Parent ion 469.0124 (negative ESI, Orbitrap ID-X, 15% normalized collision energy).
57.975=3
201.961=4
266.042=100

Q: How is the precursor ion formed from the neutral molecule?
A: [M-H]-
Q: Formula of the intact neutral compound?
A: C16H19BrN6O2S2
Q: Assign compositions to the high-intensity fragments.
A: 266.042 C11H12N3OS2-
Q: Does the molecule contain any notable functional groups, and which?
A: amide; tertiary amine; thiophene; pyrazole; aryl bromide
Q: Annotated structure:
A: CCN1CCc2c(sc(NC(=S)NC(=O)c3c(Br)cnn3C)c2C(N)=O)C1
